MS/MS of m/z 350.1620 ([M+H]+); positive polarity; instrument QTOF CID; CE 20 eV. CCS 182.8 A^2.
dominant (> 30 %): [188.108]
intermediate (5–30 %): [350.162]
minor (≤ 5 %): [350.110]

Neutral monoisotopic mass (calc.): 349.1539. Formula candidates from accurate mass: C19H19N5O2 (+2.4 ppm), C16H25F2NO3S (+6.9 ppm), C17H18F3N5 (+9.4 ppm); 55 CHNOPSFCl formulas within 10 ppm. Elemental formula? C19H19N5O2. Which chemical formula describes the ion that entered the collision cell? C19H20N5O2+. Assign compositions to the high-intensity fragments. 188.108 C12H14NO+. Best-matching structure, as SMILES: O=C(NC(CN1CCCC1=O)c1ccccc1)c1cccc2nn[nH]c12.
